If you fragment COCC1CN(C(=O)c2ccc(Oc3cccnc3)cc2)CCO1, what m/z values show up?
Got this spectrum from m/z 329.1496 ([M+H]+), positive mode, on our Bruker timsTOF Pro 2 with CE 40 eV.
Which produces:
|| mz || Abundance ||
|| 198.056 || 100.0 ||
|| 142.066 || 8.6 ||
|| 170.061 || 5.9 ||
|| 141.058 || 3.8 ||
|| 115.055 || 3.7 ||
CCS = 186.2
